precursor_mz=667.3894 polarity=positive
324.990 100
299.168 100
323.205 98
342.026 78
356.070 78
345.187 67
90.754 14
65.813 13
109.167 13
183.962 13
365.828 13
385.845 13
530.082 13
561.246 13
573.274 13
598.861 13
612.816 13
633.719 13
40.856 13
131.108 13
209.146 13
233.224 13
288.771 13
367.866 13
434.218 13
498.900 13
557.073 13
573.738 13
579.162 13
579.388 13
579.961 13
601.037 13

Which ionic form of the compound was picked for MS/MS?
[2M+Na]+
MolecularFormula:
C16H26N4O3
Give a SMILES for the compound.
COC1(CC(=O)N2CCCC(O)(Cc3nncn3C)C2)CCC1
Best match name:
1-{3-hydroxy-3-[(4-methyl-4H-1,2,4-triazol-3-yl)methyl]piperidin-1-yl}-2-(1-methoxycyclobutyl)ethan-1-one
Instrument:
Bruker timsTOF Pro 2
CE:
stepped 20/40/60 eV
Collision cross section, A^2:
233.4
